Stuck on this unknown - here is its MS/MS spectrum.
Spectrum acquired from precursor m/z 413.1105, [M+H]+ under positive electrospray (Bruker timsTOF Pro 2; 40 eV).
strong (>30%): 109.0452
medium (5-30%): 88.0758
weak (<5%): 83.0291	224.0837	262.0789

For [M+H]+ the neutral molecule weighs 413.1105 - 1.0073 = 412.1032.
Mass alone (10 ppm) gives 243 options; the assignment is C19H22ClFN2O3S, error +2.1 ppm, RDBE 9.
Going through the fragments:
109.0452 C7H6F+, loss of C12H17ClN2O3S; fluorobenzyl
88.0758 C4H10NO+, loss of C15H13ClFNO2S
Annotation: O1CCN(C(CNS(=O)(=O)Cc2ccc(F)cc2)c2ccccc2Cl)CC1, C19H22ClFN2O3S
A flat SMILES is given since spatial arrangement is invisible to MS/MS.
